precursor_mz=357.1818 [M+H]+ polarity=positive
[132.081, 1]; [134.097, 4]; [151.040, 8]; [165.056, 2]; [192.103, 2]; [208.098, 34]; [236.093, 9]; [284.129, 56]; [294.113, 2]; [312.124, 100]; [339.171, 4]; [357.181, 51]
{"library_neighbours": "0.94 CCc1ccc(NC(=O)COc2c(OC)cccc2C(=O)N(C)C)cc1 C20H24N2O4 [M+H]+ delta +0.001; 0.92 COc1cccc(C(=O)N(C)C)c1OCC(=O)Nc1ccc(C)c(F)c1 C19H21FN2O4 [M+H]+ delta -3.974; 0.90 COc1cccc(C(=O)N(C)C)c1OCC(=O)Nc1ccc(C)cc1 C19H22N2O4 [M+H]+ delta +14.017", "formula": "C20H24N2O4", "fragments": "312.124 C18H18NO4+, 284.129 C17H18NO3+, 208.098 C11H14NO3+", "neutral_losses": "C2H7N (dimethylamine or ethylamine) to 312.124", "smiles": "COc1cccc(C(=O)N(C)C)c1OCC(=O)Nc1ccc(C)cc1C", "name": "2-{[(2,4-dimethylphenyl)carbamoyl]methoxy}-3-methoxy-N,N-dimethylbenzamide", "instrument": "Bruker timsTOF Pro 2", "collision_energy": "20 eV", "ccs": "182.3"}
